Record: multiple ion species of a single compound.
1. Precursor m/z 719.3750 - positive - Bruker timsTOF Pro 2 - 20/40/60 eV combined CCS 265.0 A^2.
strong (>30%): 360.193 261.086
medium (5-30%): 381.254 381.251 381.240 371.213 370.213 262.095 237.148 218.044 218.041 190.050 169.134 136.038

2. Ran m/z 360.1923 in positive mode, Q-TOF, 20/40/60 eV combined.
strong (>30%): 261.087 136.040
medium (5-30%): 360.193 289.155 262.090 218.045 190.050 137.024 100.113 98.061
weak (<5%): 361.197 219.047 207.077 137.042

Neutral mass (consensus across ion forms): 359.1839 from 719.3750 as [2M+H]+, 359.1850 from 360.1923 as [M+H]+
Formula: C19H25N3O4
Fragments: from the [2M+H]+ precursor, 360.193 C19H26N3O4+, 261.086 C13H13N2O4+, 218.044 C11H8NO4+, 190.050 C10H8NO3+, 136.038 C7H6NO2+
Smiles: CN1CC(C(=O)Nc2ccc(C(=O)NC3CCCCC3)c(O)c2)CC1=O
